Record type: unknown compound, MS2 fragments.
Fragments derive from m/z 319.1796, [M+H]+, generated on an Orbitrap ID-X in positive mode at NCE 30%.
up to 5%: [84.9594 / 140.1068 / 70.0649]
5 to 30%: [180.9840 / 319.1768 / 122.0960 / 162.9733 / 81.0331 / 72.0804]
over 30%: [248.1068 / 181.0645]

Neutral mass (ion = [M+H]+): 319.1796 - 1.0073 = 318.1723 Da.
Searched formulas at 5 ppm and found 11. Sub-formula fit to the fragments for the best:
C11H20F2N8O -1.5 ppm, 82%
C13H23F5N2O -2.3 ppm, 49%
C21H22N2O -2.8 ppm, 82%
C13H24ClFN6 -3.7 ppm, 78%
Equal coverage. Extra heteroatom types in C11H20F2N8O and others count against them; C21H22N2O stands (-2.8 ppm, RDBE 12).
How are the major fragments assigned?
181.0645 C13H9O+, loss of C8H14N2
122.0960 C8H12N+, loss of C13H11NO
Identified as CCc1nc2ccccc2c(C(=O)Nc2c(C)cccc2C)c1C (molecular formula C21H22N2O).
